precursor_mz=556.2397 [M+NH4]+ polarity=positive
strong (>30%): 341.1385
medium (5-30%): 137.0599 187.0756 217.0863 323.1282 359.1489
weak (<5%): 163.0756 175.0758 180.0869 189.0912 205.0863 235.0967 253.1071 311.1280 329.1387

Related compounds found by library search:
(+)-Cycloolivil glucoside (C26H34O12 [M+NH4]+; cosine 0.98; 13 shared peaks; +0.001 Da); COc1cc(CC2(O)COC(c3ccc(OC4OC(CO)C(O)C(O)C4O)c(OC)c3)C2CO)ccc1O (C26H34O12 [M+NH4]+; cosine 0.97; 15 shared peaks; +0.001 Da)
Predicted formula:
C26H34O12
Peak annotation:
359.1489 C20H23O6+, 341.1385 C20H21O5+, 323.1282 C20H19O4+, 217.0863 C13H13O3+, 187.0756 C12H11O2+
MS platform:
Orbitrap ID-X
Collision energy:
15% (normalized)
